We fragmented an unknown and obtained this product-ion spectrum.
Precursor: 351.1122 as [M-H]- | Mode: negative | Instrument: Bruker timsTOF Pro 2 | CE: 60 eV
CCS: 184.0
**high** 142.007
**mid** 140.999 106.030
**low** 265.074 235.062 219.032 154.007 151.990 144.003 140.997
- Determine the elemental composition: C17H21ClN2O4
- What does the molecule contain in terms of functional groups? lactone, amide, phenol, tertiary amine, benzene ring, piperidine, aryl chloride
- Structure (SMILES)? CC1CC(N2CCC(C(=O)Nc3cc(Cl)ccc3O)CC2)C(=O)O1
- What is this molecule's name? N-(5-chloro-2-hydroxyphenyl)-1-(5-methyl-2-oxooxolan-3-yl)piperidine-4-carboxamide
